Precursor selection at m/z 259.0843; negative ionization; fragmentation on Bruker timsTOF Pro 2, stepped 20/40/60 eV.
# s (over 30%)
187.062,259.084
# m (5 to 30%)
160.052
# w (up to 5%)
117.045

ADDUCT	[M-H]-
NEUTRAL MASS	260.0909
CANDIDATE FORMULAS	C11H20Cl2F2 (+2.2 ppm), C12H12N4O3 (+2.4 ppm), C7H13ClN8O (+5.7 ppm), C7H18F2N4S2 (-9.7 ppm); 24 CHNOPSFCl formulas within 10 ppm
FORMULA	C12H12N4O3
FRAGMENTS	187.062 C9H7N4O-
SMILES	O=C(O)CCNC(=O)c1cc(-n2cccn2)ccn1
